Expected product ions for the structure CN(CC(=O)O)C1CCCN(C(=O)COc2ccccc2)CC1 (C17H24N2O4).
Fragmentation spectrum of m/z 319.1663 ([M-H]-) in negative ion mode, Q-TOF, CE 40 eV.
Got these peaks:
92.0509(5)
93.0348(100)
185.1288(16)
185.1330(3)
Collision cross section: 177.1
